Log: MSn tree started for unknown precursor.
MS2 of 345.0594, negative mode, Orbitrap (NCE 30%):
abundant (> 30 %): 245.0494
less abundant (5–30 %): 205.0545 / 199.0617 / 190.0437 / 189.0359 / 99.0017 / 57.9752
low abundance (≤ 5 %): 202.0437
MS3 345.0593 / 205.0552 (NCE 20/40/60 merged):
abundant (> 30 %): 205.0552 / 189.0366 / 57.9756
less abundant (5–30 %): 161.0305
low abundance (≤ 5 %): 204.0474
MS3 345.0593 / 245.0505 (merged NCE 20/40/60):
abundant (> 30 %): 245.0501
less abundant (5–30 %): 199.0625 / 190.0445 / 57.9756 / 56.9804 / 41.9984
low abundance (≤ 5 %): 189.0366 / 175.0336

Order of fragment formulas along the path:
C14H13N6OS2-, minus C5H4N2OS gives C9H9N4S-
C14H13N6OS2-, minus C3H4N2S gives C11H9N4OS-
Q: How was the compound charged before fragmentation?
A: [M-H]-
Q: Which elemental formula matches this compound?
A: C14H14N6OS2
Q: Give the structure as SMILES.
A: C(Sc1nnc(-c2ccc(C)cc2)n1N)C(=O)Nc1nccs1
